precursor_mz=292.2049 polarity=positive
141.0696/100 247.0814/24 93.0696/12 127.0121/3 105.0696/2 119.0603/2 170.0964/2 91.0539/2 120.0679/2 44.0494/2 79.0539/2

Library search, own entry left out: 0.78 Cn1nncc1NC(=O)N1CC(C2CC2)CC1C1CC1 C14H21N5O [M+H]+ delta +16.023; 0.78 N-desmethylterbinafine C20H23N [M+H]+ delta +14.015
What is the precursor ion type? [M+H]+
Composition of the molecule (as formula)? C21H25N
Exercise: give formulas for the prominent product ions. 141.0696 C11H9+; 93.0696 C7H9+
Into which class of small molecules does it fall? Benzenoids > Naphthalenes
Structural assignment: CN(CC=CC#CC(C)(C)C)Cc1cccc2ccccc12
Structure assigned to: terbinafine
Which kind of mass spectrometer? Orbitrap ID-X
Collision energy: NCE 30
